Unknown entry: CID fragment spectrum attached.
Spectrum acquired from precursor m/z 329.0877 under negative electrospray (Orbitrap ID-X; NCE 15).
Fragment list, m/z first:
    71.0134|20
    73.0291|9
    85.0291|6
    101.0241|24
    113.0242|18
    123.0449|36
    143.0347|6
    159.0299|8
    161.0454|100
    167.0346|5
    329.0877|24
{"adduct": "[M-H]-", "formula": "C14H18O9", "class": "Organic oxygen compounds > Organooxygen compounds > Carbohydrates and carbohydrate conjugates", "name": "Phaseoloidin", "smiles": "O=C(O)Cc1cc(O)ccc1OC1OC(CO)C(O)C(O)C1O", "main_family": "Fabaceae"}
